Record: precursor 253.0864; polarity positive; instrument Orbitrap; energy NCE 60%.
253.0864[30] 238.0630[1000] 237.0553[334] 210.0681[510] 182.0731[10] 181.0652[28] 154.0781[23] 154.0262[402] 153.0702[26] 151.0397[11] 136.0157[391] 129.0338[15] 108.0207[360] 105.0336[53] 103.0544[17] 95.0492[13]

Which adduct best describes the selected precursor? [M+H]+. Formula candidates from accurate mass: C9H12N6OS (-0.8 ppm), C16H12O3 (+1.9 ppm), C10H18Cl2N2O (-2.0 ppm), C6H10F2N6O3 (+3.5 ppm); 12 CHNOPSFCl formulas within 5 ppm. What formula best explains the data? C16H12O3. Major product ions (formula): 238.0630 C15H10O3+; 237.0553 C15H9O3+; 210.0681 C14H10O2+. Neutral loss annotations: CH3 (a methyl radical) to 238.0630. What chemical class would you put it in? O-methylated flavonoids. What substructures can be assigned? methoxy, benzene ring. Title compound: 5-Methoxyflavone. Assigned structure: COc1cccc2oc(-c3ccccc3)cc(=O)c12.
